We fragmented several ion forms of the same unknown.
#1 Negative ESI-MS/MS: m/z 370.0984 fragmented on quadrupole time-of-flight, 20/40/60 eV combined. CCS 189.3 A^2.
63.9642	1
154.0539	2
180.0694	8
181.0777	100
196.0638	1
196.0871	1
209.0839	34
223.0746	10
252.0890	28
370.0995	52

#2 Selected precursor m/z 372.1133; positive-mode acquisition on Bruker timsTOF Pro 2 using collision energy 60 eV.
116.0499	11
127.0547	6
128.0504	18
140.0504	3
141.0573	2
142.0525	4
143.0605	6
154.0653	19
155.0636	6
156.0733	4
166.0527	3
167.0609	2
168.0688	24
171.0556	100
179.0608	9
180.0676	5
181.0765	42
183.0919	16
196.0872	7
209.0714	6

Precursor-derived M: 371.1057 from 370.0984 as [M-H]-, 371.1060 from 372.1133 as [M+H]+.
1. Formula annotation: C17H17N5O3S
2. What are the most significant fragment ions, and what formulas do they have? from the [M+H]+ precursor, 128.0504 C9H6N+
3. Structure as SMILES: Cc1c(C(=O)NC2CCS(=O)(=O)C2)nnn1-c1cccc2ncccc12
4. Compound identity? N-(1,1-dioxo-1lambda6-thiolan-3-yl)-5-methyl-1-(quinolin-5-yl)-1H-1,2,3-triazole-4-carboxamide
